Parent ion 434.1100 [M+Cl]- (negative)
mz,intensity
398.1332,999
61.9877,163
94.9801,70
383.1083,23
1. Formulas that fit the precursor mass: C18H20F3N3O4 (0.0 ppm), C16H31ClNO4PS (+1.5 ppm), C18H24Cl2FN5 (+3.3 ppm); 67 CHNOPSFCl formulas within 5 ppm
2. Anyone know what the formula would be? C18H20F3N3O4
3. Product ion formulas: 398.1332 C18H19F3N3O4-
4. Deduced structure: O=C(Cn1nc(C(F)(F)F)c2c1CCC2)Nc1cc(OC)c(OC)c(OC)c1
5. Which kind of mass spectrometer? Orbitrap ID-X
6. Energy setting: NCE 20%
